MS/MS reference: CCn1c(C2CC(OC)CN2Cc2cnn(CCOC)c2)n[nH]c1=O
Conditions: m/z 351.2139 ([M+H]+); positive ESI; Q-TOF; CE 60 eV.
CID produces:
strong (>30%): 81.0453 139.0876
medium (5-30%): 95.0605 107.0612 109.0766
CCS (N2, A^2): 182.7
